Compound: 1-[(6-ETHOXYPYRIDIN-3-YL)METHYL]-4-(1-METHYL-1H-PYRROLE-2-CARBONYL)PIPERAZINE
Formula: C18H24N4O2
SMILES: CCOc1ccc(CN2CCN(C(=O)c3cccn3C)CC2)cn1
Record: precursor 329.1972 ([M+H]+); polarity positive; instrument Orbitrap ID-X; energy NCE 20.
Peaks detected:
108.044,16 (C6H6NO+);
113.071,10 (C5H9N2O+);
136.076,100 (C8H10NO+);
217.134,13;
243.113,11;
329.196,4 (C18H25N4O2+)
